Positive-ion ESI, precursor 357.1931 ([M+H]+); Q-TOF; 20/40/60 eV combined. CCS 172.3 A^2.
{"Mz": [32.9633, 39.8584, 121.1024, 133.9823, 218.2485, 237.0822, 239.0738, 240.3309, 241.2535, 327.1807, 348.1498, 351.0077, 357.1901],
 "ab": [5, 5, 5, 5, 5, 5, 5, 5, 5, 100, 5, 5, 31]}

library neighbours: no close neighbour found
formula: C19H24N4O3
precursor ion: C19H25N4O3+
groups: amide, methoxy, tertiary amine, pyridine, pyrrolidine
smiles: COc1ncccc1C(=O)N1CCC(Oc2ccnc(CN(C)C)c2)C1
